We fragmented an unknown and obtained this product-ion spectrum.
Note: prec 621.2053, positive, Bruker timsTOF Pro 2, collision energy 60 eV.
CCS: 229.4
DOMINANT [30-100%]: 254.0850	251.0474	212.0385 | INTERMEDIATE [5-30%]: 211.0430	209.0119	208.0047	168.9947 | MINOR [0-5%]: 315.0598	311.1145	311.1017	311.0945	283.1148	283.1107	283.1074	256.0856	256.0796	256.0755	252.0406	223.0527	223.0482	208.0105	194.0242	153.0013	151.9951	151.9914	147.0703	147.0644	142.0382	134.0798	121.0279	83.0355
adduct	[2M+H]+
formula	C14H18N2O4S
smiles	CC(C)S(=O)(=O)c1ccc(C(=O)N2CCNC(=O)C2)cc1
